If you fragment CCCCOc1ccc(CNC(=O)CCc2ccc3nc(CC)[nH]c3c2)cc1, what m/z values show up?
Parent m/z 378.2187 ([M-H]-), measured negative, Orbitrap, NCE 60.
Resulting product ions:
[378.2177  2; 216.1132  23; 215.1054  7; 214.0977  28; 199.0867  2; 190.0738  5; 173.1074  3; 172.0997  4; 171.0918  100; 162.0552  4; 158.0841  47; 145.0763  3; 143.0608  4; 120.0448  37; 41.9980  5]
